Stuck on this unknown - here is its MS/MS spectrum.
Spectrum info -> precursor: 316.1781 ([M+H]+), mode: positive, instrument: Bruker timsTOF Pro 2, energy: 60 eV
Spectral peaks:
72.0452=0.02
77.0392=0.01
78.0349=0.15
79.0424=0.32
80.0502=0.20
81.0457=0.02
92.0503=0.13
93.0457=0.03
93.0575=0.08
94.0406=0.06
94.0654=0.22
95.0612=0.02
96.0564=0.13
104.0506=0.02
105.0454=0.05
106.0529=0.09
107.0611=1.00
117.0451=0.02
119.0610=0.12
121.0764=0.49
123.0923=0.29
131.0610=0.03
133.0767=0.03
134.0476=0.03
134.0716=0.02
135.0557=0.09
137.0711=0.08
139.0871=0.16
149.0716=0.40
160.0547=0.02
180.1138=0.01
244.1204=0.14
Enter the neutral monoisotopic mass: 315.1695. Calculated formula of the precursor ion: C16H22N5O2+. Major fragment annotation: 149.0716 C8H9N2O+; 123.0923 C7H11N2+; 121.0764 C7H9N2+; 107.0611 C6H7N2+; 79.0424 C5H5N+. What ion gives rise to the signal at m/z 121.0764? C7H9N2+. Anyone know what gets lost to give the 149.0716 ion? C8H13N3O. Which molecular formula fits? C16H21N5O2. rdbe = 9. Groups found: amide; aniline nitrogen; pyridine; pyrazole. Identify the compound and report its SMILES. CN(C)c1ccncc1C(=O)Nc1cnn(CC2CCCO2)c1.
